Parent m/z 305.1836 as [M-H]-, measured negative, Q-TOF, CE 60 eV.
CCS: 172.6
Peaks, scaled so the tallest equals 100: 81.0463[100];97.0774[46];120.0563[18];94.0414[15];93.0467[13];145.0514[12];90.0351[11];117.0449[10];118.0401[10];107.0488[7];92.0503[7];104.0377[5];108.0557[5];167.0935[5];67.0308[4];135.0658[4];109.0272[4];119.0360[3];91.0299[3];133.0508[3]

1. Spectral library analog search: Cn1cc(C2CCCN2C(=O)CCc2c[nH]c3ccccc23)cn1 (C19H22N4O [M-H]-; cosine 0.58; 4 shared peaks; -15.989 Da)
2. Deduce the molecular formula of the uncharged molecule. C13H22N8O
3. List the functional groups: methoxy; tertiary amine; pyrrolidine
4. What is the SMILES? COC1CN(Cc2nnnn2C(C)(C)C)CC1c1c[nH]nn1
